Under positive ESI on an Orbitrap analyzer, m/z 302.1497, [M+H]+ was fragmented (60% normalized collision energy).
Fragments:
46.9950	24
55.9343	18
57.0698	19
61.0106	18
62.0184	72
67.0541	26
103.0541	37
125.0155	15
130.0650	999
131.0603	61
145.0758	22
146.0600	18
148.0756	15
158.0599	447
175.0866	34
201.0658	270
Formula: C16H19N3O3
Smiles: O=C(NCc1cccnc1-c1ccco1)NC1CCOCC1
